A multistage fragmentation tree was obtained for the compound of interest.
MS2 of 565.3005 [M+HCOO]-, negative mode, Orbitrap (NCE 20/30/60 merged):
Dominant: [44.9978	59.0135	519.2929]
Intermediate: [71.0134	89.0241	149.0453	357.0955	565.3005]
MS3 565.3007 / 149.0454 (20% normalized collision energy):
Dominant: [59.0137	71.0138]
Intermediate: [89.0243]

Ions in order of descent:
C30H45O10-, minus C25H36O5 gives C5H9O5-
FORMULA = C29H44O8
NP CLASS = Terpenoids / Steroids / Cardenolides
SMILES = CC1OC(OC2CCC3(C)C(CCC4C3CCC3(C)C(C5=CC(=O)OC5)CCC43O)C2)C(O)C(O)C1O
NAME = Evomonoside
REPORTED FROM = Erysimum marshallii, Thevetia peruviana, Thevetia ahouai
